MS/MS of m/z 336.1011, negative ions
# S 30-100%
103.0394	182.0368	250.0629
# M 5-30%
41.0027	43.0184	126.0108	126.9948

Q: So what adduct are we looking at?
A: [M-H]-
Q: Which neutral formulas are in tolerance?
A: C17H20ClNO4 (+0.9 ppm), C10H20ClN7O2S (-1.2 ppm), C9H18F3N3O7 (-3.9 ppm); 33 CHNOPSFCl formulas within 5 ppm
Q: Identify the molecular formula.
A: C17H20ClNO4
Q: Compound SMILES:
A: CC(C)(Oc1ccc(Cl)cc1)C(=O)NCCC(O)c1ccco1
Q: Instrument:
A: Orbitrap ID-X
Q: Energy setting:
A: 20% (normalized)
